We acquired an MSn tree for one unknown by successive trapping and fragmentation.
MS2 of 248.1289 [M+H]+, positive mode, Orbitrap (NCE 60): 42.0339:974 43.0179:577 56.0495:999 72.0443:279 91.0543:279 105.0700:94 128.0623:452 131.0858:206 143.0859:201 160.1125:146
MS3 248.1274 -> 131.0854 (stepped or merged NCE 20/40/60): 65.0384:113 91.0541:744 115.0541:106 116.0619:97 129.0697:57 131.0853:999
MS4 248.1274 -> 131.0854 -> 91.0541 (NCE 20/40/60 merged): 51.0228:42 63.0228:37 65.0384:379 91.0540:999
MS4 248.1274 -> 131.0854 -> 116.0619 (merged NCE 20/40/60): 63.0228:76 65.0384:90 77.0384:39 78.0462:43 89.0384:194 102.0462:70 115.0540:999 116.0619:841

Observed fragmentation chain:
C14H18NO3+ -(C4H7NO3)-> C10H11+ -(C3H4)-> C7H7+
C14H18NO3+ -(C4H7NO3)-> C10H11+ -(CH3)-> C9H8+
Give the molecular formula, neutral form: C14H17NO3. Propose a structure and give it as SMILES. CC(=O)N1CCC(C(=O)O)(c2ccccc2)CC1.
